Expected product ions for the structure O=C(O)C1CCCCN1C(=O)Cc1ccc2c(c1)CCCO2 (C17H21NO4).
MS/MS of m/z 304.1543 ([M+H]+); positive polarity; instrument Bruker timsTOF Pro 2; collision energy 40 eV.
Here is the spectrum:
(84.081, 471) (91.054, 41) (119.049, 108) (130.087, 214) (147.081, 999)
Ion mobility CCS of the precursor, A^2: 173.8
